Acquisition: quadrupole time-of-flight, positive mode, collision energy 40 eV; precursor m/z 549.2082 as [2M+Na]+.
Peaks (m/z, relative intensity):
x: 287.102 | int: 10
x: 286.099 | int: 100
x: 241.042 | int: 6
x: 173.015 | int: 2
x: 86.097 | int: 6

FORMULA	C13H17N3OS
FRAGMENTS	286.099 C13H17N3NaOS+, 86.097 C5H12N+
SMILES	c1cc2c(NC(=O)C(CC)N(C)C)nccc2s1
